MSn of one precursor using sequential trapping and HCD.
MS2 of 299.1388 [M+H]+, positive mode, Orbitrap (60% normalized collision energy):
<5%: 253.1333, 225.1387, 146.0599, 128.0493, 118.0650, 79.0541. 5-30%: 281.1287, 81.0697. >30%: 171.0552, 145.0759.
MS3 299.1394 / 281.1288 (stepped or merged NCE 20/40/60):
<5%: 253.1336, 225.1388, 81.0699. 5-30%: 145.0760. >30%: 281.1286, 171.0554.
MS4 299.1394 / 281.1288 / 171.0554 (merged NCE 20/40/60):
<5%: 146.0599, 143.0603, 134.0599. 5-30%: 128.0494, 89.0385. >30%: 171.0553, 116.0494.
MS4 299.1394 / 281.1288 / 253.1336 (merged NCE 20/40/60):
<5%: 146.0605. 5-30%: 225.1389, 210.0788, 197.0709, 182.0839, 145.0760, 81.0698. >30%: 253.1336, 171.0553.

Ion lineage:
C17H19N2O3+, minus H2O gives C17H17N2O2+, minus C7H10O gives C10H7N2O+
C17H19N2O3+, minus H2O gives C17H17N2O2+, minus CO gives C16H17N2O+
Molecular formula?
C17H18N2O3
SMILES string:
O=C(O)C1CCCCC1C(=O)Nc1cnc2ccccc2c1
